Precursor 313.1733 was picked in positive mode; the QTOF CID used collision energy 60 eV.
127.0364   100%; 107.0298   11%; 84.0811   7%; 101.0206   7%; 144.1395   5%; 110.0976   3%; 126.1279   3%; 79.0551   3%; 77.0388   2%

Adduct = [M+H]+
Formula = C16H22F2N2O2
Fragments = 144.1395 C8H18NO+; 127.0364 C7H5F2+; 126.1279 C8H16N+; 110.0976 C7H12N+; 84.0811 C5H10N+
Smiles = CC(CO)C1CCN(C(=O)NCc2cc(F)ccc2F)CC1
Name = N-[(2,5-difluorophenyl)methyl]-4-(1-hydroxypropan-2-yl)piperidine-1-carboxamide
